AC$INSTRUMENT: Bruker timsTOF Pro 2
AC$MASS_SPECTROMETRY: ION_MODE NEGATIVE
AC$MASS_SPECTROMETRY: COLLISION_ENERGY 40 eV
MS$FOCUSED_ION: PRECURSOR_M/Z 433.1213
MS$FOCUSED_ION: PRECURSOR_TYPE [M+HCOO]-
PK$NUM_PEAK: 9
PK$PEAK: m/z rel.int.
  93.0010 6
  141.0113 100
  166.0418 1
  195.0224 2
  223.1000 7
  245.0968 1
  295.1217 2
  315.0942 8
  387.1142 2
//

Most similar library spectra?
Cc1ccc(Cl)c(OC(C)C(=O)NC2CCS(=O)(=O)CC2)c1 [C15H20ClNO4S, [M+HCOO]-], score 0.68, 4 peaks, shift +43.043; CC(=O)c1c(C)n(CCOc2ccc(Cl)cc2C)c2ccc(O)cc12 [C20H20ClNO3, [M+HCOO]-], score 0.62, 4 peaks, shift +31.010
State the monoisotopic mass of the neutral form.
388.1224
Give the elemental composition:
C17H25ClN2O4S
Formula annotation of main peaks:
315.0942 C14H20ClN2O2S-, 223.1000 C12H16ClN2-, 141.0113 C7H6ClO-, 93.0010 C2H5O2S-
Can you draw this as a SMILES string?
c1(Cl)ccc(OC(C)C(=O)NC2CCN(S(=O)(=O)CC)CC2)c(C)c1
